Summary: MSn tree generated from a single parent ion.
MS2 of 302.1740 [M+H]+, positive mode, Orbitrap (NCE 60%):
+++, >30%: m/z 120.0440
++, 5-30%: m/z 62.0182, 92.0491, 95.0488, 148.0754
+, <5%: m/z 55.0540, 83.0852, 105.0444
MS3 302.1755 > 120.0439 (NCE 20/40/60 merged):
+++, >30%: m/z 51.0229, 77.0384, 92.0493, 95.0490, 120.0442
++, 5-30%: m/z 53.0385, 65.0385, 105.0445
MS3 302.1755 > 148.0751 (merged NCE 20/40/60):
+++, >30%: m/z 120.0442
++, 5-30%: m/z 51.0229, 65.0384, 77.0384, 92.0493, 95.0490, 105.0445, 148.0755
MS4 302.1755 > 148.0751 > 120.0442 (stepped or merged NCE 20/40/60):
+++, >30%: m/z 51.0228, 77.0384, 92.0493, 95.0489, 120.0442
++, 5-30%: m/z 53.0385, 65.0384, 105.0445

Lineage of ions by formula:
C18H24NO3+ -(C11H18O2)-> C7H6NO+
C18H24NO3+ -(C9H14O2)-> C9H10NO+ -(C2H4)-> C7H6NO+
formula	C18H23NO3
smiles	O=C1OC2(C(=O)N(CC)c3ccccc3)CCC1(C)C2(C)C
